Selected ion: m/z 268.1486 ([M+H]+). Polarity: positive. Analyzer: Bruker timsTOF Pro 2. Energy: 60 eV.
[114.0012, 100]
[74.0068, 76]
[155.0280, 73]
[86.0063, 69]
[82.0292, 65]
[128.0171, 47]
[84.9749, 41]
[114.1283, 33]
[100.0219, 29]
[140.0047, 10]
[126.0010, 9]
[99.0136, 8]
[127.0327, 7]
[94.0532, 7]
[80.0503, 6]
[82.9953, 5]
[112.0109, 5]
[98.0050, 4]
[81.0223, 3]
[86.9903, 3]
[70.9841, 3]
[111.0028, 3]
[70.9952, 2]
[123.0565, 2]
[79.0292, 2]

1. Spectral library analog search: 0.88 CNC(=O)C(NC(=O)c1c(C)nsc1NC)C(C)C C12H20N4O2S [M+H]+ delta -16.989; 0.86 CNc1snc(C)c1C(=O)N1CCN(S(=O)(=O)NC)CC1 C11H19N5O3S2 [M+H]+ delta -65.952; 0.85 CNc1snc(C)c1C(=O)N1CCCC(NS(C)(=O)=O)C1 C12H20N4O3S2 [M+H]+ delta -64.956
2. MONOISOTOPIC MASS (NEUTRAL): 267.1405
3. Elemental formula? C13H21N3OS
4. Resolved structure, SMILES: CNc1snc(C)c1C(=O)N1CCCC(C)CC1
5. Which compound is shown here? N,3-dimethyl-4-(4-methylazepane-1-carbonyl)-1,2-thiazol-5-amine
